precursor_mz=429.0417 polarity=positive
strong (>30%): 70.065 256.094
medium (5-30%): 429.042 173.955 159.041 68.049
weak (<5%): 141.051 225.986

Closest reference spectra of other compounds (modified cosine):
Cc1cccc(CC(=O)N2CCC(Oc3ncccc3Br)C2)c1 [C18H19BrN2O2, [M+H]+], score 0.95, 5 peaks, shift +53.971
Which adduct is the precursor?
[M+H]+
Exact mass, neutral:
428.0347
MolecularFormula:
C18H16BrF3N2O2
Annotate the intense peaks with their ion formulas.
256.094 C13H13F3NO+, 173.955 C5H5BrNO+, 159.041 C8H6F3+, 70.065 C4H8N+, 68.049 C4H6N+
Name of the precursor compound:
1-{3-[(5-bromopyridin-2-yl)oxy]pyrrolidin-1-yl}-2-[3-(trifluoromethyl)phenyl]ethan-1-one
Write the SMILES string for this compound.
C1C(Oc2ccc(Br)cn2)CCN1C(=O)Cc1cccc(C(F)(F)F)c1
Instrument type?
Orbitrap ID-X
Collision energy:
stepped or merged NCE 20/30/60
